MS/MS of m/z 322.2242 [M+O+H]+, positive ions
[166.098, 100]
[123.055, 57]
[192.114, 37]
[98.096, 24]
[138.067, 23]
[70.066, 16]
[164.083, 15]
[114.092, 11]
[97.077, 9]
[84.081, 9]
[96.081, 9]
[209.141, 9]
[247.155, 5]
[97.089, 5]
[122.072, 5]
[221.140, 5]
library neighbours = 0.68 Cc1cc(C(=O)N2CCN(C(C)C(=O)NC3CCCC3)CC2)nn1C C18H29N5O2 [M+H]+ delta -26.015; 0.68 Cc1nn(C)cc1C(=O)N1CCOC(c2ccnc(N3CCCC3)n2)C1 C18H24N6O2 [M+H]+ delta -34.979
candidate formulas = C16H27N5O (+1.5 ppm), C13H28FN5O2 (-2.3 ppm), C16H35NS2 (+3.0 ppm), C14H32N3O2P (-3.9 ppm), C15H31NO5 (+5.9 ppm); 7 CHNOPSFCl formulas within 10 ppm
formula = C16H27N5O
smiles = CCn1ccnc1C(=O)N1CCN(C2CCCN(C)C2)CC1
instrument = Bruker timsTOF Pro 2
collision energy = 40 eV
ccs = 180.6
